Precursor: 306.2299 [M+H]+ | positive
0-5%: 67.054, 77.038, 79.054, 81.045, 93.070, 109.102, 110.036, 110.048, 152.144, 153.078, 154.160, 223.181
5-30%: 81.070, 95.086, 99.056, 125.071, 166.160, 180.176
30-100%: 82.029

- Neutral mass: 305.2216
- Which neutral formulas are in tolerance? C13H28FN5O2 (-0.3 ppm), C14H32N3O2P (-1.9 ppm), C15H32ClN3O (-2.5 ppm), C16H27N5O (+3.5 ppm), C15H31NO5 (+7.9 ppm); 7 CHNOPSFCl formulas within 10 ppm
- Give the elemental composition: C16H27N5O
- Give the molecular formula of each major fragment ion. 180.176 C12H22N+, 166.160 C11H20N+, 99.056 C4H7N2O+, 82.029 C4H4NO+, 81.070 C6H9+
- Which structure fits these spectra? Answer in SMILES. Cn1cc(C(=O)NCCN2CCC3(CCCCC3)CC2)nn1
- MS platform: Bruker timsTOF Pro 2
- Which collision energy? 60 eV
- Collision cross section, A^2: 178.7
